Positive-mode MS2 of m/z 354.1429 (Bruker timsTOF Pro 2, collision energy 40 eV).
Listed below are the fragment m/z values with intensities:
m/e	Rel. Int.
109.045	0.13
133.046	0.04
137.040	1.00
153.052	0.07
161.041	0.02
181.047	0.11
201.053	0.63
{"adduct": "[M+H]+", "neutral_mass": "353.1351", "precursor_ion": "C17H19F3N3O2+", "fragments": "201.053 C10H8F3O+", "formula": "C17H18F3N3O2", "rdbe": "9", "groups": "amide, alcohol, benzene ring, pyrazole, trifluoromethyl", "smiles": "c1cnn(C2C(O)CC2NC(=O)c2ccccc2CCC(F)(F)F)c1"}
